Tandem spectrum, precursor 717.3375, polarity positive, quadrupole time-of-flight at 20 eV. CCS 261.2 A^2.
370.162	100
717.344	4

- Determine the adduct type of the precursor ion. [2M+Na]+
- Neutral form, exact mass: 347.1733
- Neutral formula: C19H25NO5
- What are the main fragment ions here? 370.162 C19H25NNaO5+
